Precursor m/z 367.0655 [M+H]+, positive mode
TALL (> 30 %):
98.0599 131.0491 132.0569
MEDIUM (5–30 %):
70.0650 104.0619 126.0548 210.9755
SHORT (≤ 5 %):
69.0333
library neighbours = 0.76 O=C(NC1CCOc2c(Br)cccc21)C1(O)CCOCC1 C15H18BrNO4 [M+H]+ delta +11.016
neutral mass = 366.0579
formula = C16H19BrN2O3
precursor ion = C16H20BrN2O3+
fragments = 132.0569 C9H8O+, 131.0491 C9H7O+, 98.0599 C5H8NO+
diagnostic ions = 70.0650 = pyrrolinium (proline/pyrrolidine immonium)
smiles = CN(C(=O)CN1CCCC1=O)C1CCOc2ccc(Br)cc21
instrument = Orbitrap ID-X
collision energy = NCE 60
